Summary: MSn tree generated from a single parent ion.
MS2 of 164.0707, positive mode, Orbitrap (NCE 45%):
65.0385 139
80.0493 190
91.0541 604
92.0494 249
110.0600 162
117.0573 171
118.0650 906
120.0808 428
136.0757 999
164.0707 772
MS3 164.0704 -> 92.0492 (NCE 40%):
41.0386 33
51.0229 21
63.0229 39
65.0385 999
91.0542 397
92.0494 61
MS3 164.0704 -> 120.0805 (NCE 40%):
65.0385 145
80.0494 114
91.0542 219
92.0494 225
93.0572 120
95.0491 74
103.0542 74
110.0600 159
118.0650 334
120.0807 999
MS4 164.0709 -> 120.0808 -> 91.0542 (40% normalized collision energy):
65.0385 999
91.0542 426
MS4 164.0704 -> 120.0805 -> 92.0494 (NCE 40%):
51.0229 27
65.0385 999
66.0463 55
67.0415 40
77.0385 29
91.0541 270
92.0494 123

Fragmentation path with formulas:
C9H10NO2+ -(C3H4O2)-> C6H6N+
C9H10NO2+ -(CO2)-> C8H10N+ -(CH3N)-> C7H7+
C9H10NO2+ -(CO2)-> C8H10N+ -(C2H4)-> C6H6N+
Ionized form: [M+H]+. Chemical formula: C9H9NO2. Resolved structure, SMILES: O=C(O)c1cncc(C2CC2)c1. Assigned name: 5-cyclopropylnicotinic acid.
